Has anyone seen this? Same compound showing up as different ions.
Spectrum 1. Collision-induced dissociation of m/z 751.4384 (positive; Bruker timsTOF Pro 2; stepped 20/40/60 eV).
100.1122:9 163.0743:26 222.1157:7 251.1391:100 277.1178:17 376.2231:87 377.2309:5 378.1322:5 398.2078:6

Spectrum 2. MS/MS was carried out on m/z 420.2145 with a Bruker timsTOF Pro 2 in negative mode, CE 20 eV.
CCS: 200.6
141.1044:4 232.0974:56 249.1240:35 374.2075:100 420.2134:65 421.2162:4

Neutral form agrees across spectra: 375.2156 from 751.4384 as [2M+H]+, 375.2163 from 420.2145 as [M+HCOO]-.
- Formula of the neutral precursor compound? C20H29N3O4
- Give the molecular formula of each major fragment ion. from the [M+HCOO]- precursor, 374.2075 C20H28N3O4-, 249.1240 C13H17N2O3-, 232.0974 C13H14NO3-, 141.1044 C7H13N2O-
- Write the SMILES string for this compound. O=C(CCNC(=O)NC1CCCCC1)NCCc1ccc2c(c1)OCCO2
